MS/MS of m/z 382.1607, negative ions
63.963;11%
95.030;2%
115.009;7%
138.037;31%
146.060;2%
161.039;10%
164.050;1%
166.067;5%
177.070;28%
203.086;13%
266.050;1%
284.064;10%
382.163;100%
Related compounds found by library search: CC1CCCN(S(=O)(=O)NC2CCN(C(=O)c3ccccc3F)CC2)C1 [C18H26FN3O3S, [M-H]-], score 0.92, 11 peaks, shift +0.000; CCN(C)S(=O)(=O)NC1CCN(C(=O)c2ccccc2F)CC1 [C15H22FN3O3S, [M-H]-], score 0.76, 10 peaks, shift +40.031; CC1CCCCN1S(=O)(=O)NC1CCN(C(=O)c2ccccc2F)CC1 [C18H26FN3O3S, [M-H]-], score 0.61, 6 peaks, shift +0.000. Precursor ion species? [M-H]-. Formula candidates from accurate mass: C18H26FN3O3S (+0.2 ppm), C14H25N9S2 (+1.4 ppm), C15H25ClF3N5O (-5.2 ppm), C17H29Cl2F2N3 (-7.0 ppm), C15H30ClN3O4S (+8.9 ppm); 80 CHNOPSFCl formulas within 10 ppm. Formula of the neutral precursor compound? C18H26FN3O3S. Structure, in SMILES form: O=C(c1ccccc1F)N1CCC(NS(=O)(=O)N2CCCCCC2)CC1. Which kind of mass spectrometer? Bruker timsTOF Pro 2. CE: 40 eV. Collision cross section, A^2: 194.8.
